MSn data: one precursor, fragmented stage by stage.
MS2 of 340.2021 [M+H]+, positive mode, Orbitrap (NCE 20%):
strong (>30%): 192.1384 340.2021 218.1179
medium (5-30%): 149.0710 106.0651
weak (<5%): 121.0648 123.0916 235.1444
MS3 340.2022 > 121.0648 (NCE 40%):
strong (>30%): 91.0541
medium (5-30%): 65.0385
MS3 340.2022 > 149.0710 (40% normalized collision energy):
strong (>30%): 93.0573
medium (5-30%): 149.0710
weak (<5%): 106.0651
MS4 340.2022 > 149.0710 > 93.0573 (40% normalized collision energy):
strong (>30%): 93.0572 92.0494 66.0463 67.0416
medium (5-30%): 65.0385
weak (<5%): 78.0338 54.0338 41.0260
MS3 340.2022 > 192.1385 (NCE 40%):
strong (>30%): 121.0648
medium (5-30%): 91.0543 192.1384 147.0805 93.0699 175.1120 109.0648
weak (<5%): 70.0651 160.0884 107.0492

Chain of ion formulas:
C20H26N3O2+ -(C12H17N3O)-> C8H9O+
C20H26N3O2+ -(C12H17NO)-> C8H9N2O+ -(C2H2NO)-> C6H7N+
C20H26N3O2+ -(C8H8N2O)-> C12H18NO+
Predicted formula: C20H25N3O2
Identify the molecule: 2-[(2-methoxyphenyl)methyl]-N-[2-(pyridin-3-yl)ethyl]pyrrolidine-1-carboxamide
Structure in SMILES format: COc1ccccc1CC1CCCN1C(=O)NCCc1cccnc1
